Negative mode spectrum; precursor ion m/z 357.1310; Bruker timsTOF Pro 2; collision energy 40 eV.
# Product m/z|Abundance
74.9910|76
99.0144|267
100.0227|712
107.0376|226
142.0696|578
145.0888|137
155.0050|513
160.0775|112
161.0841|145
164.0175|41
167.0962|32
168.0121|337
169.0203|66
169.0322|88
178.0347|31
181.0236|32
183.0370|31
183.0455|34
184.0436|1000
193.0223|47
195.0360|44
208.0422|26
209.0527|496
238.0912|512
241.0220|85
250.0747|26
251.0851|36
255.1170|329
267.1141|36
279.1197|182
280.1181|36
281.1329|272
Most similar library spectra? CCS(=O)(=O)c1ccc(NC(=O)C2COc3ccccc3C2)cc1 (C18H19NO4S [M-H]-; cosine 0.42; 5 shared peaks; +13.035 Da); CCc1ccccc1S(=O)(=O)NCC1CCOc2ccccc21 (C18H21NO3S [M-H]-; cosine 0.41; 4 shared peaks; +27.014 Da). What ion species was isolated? [M-H]-. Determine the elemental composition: C16H26N2O3S2. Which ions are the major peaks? 255.1170 C12H19N2O2S-, 238.0912 C12H16NO2S-, 209.0527 C10H11NO2S-, 184.0436 C8H10NO2S-, 168.0121 C7H6NO2S-, 155.0050 C6H5NO2S-, 142.0696 C7H12NS-, 100.0227 C4H6NS-. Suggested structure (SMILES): CCS(=O)(=O)c1ccc(NCC(C)(C)N2CCS(=O)CC2)cc1.
